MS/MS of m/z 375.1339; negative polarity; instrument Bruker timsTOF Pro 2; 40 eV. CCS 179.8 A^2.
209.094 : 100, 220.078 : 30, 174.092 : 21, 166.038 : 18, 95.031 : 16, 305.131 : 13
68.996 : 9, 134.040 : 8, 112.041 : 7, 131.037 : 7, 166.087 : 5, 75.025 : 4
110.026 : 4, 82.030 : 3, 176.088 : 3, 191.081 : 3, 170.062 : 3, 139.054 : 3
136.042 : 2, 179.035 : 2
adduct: [M-H]-
formula: C17H20F4N2O3
fragments: 305.131 C16H18FN2O3-, 220.078 C12H11FNO2-, 209.094 C10H13N2O3-, 174.092 C11H12NO-, 134.040 C8H5FN-, 112.041 C5H6NO2-, 95.031 C6H4F-, 68.996 CF3-
groups: amide; alcohol; benzene ring; pyrrolidine; trifluoromethyl; aryl fluoride
smiles: CC(C)C(NC(=O)c1ccccc1F)C(=O)N1CCC(O)(C(F)(F)F)C1
